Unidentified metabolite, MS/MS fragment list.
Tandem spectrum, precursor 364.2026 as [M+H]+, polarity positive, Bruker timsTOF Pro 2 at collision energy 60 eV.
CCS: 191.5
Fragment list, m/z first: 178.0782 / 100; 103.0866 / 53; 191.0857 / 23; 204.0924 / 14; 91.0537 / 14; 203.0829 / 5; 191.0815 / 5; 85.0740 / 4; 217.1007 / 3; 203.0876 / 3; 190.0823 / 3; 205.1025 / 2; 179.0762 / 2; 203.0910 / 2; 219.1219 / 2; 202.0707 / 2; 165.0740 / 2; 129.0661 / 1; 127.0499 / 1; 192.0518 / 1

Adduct [M+H]+ -> M = 364.2026 - 1.0073 = 363.1953 Da
Elemental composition C22H25N3O2 (+1.8 ppm, RDBE 12), picked from 43 formulas within 10 ppm.
Fragment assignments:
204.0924 C16H12+, loss of C6H14N3O2
191.0857 C15H11+, loss of C7H15N3O2
178.0782 C14H10+, loss of C8H16N3O2
103.0866 C4H11N2O+, loss of C18H15NO
91.0537 C7H7+, loss of C15H19N3O2; benzyl/tropylium
The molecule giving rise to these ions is CCNC(=O)CNC(=O)NCC1CC2c3ccccc3C1c1ccccc12 (C22H25N3O2).
